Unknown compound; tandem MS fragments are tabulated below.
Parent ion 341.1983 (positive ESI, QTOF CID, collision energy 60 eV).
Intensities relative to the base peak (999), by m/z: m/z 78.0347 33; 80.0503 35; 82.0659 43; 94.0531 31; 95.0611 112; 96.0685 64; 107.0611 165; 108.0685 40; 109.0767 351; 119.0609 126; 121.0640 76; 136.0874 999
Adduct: [M+H]+
Formula: C19H24N4O2
Smiles: CN(C)c1ncc(CN2CCCC2c2cccc3c2OCCO3)cn1
